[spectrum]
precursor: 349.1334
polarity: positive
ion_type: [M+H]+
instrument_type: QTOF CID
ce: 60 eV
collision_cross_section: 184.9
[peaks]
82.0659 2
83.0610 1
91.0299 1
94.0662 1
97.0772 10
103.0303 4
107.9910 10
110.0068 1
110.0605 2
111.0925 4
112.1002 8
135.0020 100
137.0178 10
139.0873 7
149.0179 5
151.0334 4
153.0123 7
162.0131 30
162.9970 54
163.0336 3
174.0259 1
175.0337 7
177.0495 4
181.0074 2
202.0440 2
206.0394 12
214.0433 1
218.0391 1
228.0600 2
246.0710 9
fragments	162.9970 C7H3N2OS+; 162.0131 C7H4N3S+; 135.0020 C6H3N2S+
formula	C16H20N4O3S
smiles	COC(=O)CCN1CCN(C(=O)c2nc3cccnc3s2)CC1C
name	methyl 3-(2-methyl-4-{[1,3]thiazolo[5,4-b]pyridine-2-carbonyl}piperazin-1-yl)propanoate
